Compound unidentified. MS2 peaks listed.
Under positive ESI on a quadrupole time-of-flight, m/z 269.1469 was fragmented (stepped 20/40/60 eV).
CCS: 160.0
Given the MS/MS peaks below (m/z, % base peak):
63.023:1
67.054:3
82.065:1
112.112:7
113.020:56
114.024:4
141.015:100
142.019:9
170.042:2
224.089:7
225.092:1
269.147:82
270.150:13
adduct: [M+H]+
neutral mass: 268.1387
precursor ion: C14H19F2N2O+
formula: C14H18F2N2O
groups: amide, tertiary amine, benzene ring, aryl fluoride
smiles: CN(C)C1CC(CNC(=O)c2ccc(F)c(F)c2)C1
